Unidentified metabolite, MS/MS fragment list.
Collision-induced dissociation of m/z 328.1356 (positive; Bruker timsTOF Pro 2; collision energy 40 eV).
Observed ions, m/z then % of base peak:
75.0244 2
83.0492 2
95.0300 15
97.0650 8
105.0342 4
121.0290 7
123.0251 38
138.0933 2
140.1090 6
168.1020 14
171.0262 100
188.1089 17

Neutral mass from [M+H]+: 328.1356 - 1.0073 = 327.1283 Da.
Mass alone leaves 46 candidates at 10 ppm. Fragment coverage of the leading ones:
C16H19F2NO4 +0.3 ppm, 97%
C13H20F3NO5 -3.2 ppm, 97%
C9H16F3N7O3 +5.0 ppm, 97%
C12H15F2N7O2 +8.5 ppm, 97%
Both C16H19F2NO4 and C13H20F3NO5 account for the product ions equally. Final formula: C16H19F2NO4 (+0.3 ppm, RDBE 7).
Peak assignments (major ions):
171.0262 C8H5F2O2+, loss of C8H15NO2
168.1020 C9H14NO2+, loss of C7H6F2O2
97.0650 C6H9O+, loss of C10H11F2NO3
The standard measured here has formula C16H19F2NO4 and structure O=C(c1ccccc1OC(F)F)N1CCOC2(CCOCC2)C1.
